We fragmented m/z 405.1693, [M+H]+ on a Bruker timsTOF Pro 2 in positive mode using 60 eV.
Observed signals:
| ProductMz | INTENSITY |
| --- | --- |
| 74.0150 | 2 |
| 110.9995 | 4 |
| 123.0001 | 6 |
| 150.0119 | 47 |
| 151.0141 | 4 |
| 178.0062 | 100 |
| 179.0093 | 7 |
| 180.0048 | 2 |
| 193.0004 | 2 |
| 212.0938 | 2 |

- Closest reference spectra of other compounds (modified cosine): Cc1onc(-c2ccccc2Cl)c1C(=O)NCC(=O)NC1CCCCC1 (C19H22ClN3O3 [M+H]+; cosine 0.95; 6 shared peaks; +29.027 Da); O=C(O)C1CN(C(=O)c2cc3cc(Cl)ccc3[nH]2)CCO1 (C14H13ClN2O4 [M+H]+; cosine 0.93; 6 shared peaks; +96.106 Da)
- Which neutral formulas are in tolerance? C20H25ClN4O3 (+1.2 ppm), C18H24N6O3S (-2.6 ppm), C14H25F4N4O3P (+4.9 ppm), C21H25F5S (+5.7 ppm); 141 CHNOPSFCl formulas within 10 ppm
- Best-fit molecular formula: C20H25ClN4O3
- What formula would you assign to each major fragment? 178.0062 C9H5ClNO+; 150.0119 C8H5ClN+; 110.9995 C6H4Cl+
- For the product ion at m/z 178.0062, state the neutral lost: C11H21N3O2
- Report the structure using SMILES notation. Cc1onc(-c2ccccc2Cl)c1C(=O)N1CCN(C(=O)NC(C)(C)C)CC1
- Title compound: N-tert-butyl-4-[3-(2-chlorophenyl)-5-methyl-1,2-oxazole-4-carbonyl]piperazine-1-carboxamide
